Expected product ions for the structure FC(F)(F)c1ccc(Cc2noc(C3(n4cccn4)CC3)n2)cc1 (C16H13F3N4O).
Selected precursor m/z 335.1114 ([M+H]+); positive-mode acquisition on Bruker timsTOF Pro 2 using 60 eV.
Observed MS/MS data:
**+++ [30-100%]** 80.0504 / 109.0455 / 159.0424
**++ [5-30%]** 81.0459 / 83.0302 / 107.0610 / 119.0299 / 139.0356
